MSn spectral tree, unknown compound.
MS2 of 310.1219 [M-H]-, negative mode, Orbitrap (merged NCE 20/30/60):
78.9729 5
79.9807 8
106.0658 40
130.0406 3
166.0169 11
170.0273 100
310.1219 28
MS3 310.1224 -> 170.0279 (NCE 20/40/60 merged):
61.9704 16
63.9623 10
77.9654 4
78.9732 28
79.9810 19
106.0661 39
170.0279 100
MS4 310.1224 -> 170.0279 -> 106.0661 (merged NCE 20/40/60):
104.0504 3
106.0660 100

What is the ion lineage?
C14H20N3O3S- -(C7H12N2O)-> C7H8NO2S-
1. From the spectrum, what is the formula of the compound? C14H21N3O3S
2. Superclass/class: Benzene and substituted derivatives / Benzenesulfonamides
3. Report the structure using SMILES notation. Cc1ccc(S(=O)(=O)NC(=O)NN2CCCCCC2)cc1
4. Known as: tolazamide
